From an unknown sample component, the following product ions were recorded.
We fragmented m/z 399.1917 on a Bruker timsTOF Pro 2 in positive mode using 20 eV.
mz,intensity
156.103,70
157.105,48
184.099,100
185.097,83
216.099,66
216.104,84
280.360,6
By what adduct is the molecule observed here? [M+H]+. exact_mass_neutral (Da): 398.1842. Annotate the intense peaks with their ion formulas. 216.104 C13H14NO2+, 184.099 C9H14NO3+, 156.103 C8H14NO2+. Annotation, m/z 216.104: C13H14NO2+. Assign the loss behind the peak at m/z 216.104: C9H13NO3. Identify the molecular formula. C22H26N2O5. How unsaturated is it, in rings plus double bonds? 11. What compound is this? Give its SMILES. COc1ccccc1Oc1ccc(NC(=O)C(C)NC(=O)C2CCOCC2)cc1. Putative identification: N-[4-(2-methoxyphenoxy)phenyl]-2-[(oxan-4-yl)formamido]propanamide.
